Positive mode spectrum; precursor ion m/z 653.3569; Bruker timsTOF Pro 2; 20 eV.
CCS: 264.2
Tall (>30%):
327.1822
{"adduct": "[2M+H]+", "formula": "C18H22N4O2", "fragments": "327.1822 C18H23N4O2+", "smiles": "C(c1ccc(N)nc1)N(C)C(=O)c1ccc(N2CCOCC2)cc1"}
